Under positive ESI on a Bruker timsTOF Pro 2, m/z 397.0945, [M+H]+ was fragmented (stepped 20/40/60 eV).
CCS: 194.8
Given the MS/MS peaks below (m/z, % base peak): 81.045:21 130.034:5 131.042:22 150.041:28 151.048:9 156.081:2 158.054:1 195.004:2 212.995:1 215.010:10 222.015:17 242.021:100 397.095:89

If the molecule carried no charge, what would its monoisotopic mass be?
396.0868
Formula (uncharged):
C17H15F3N4O2S
Candidate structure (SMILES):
O=S(=O)(c1cc(C(F)(F)F)nn1C)N1CC=C(c2ccc(C#N)cc2)CC1
